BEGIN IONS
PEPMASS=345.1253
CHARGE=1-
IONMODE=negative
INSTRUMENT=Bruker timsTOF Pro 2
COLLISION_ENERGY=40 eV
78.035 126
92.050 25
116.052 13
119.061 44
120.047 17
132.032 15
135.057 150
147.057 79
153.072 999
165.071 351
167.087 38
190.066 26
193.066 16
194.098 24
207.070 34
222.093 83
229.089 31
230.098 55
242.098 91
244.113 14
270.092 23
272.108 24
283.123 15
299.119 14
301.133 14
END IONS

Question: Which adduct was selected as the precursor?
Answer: [M-H]-
Question: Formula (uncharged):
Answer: C21H18N2O3
Question: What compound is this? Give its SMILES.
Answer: CN(Cc1ccccc1-c1ccccc1)C(=O)c1ccc(C(=O)O)cn1
